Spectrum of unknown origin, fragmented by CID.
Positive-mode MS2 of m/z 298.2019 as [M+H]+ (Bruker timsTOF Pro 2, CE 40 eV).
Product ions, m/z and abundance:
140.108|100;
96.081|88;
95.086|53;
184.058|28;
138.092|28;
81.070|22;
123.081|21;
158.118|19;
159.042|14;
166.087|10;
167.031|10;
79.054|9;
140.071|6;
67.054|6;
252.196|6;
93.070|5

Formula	C16H27NO4
Rdbe	4
Smiles	C1CCCC(C(O)C(=O)N2CCCC(CCC(=O)O)C2)C1
